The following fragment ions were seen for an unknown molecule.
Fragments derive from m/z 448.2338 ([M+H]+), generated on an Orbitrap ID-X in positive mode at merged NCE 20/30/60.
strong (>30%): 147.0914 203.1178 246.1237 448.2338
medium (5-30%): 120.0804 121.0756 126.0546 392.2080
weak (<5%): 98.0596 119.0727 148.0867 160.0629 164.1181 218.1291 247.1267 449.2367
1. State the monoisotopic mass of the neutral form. 447.2270
2. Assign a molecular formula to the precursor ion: C25H30N5O3+
3. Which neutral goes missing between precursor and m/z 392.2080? C3H4O
4. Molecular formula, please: C25H29N5O3
5. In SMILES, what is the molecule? CCC(=O)N1CCc2cc(N3CC(C(=O)N4CCN(c5ccccn5)CC4)CC3=O)ccc21
6. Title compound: 1-(1-PROPANOYL-2,3-DIHYDRO-1H-INDOL-5-YL)-4-[4-(PYRIDIN-2-YL)PIPERAZINE-1-CARBONYL]PYRROLIDIN-2-ONE
